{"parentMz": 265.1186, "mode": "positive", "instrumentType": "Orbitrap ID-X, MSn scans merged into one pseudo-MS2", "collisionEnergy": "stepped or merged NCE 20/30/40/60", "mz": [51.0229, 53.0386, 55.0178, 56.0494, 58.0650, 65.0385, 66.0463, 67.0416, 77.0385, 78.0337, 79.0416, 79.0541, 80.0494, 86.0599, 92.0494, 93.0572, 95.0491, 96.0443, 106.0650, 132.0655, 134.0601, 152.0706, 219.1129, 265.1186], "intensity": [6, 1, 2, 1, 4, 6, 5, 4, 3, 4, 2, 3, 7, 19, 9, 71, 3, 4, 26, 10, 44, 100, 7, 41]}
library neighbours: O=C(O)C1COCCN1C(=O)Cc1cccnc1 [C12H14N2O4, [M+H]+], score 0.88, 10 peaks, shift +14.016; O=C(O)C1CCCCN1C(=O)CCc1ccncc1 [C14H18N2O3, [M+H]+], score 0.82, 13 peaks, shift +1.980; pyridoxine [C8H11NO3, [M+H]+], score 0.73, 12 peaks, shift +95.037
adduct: [M+H]+
formula: C13H16N2O4
fragments: 152.0706 C8H10NO2+, 134.0601 C8H8NO+, 93.0572 C6H7N+
smiles: O=C(O)C1COCCN1C(=O)CCc1cccnc1
